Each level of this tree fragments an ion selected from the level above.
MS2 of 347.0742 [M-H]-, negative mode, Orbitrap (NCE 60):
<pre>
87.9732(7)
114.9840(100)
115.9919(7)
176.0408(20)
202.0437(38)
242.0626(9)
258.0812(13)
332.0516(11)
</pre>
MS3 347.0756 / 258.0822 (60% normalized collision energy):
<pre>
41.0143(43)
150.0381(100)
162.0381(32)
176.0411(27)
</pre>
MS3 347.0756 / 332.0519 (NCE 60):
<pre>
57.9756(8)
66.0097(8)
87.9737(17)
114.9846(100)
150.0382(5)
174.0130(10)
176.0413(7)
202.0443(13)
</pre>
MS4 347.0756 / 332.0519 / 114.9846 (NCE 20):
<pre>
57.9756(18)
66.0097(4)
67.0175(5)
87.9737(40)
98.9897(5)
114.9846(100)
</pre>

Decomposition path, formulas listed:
C14H15N6OS2-, minus CH3 gives C13H12N6OS2-, minus C11H11N3S gives C2HN3OS-
What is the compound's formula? C14H16N6OS2. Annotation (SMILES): C[S+]([O-])c1nncn1Cc1nc(N)c2c3c(sc2n1)CCCC3.
